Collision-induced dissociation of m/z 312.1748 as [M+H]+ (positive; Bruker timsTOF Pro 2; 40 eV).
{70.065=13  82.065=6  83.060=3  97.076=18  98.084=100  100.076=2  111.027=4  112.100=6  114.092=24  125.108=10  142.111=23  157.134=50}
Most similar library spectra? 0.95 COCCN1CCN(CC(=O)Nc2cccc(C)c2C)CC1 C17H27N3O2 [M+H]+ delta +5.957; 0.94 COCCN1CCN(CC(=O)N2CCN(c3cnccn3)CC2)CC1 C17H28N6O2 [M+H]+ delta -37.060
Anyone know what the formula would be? C15H25N3O2S
Compound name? 2-[4-(2-methoxyethyl)piperazin-1-yl]-N-[2-(thiophen-3-yl)ethyl]acetamide
Output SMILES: COCCN1CCN(CC(=O)NCCc2ccsc2)CC1
